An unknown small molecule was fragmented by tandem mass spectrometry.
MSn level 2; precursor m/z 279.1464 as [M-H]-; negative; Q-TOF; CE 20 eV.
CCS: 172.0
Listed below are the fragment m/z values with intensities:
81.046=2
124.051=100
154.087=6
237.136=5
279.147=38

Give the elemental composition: C13H20N4O3. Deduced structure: CC(=O)NC(CC(C)C)C(=O)Nc1cc(C)[nH]c(=O)n1.
